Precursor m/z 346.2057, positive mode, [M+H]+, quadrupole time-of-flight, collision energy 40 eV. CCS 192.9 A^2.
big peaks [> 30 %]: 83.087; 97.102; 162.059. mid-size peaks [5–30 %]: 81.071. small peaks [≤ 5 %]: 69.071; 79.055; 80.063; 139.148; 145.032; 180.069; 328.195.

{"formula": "C17H31NO4S", "smiles": "CCCCC1CCC(C(=O)NCC2(O)CCS(=O)(=O)CC2)CC1"}
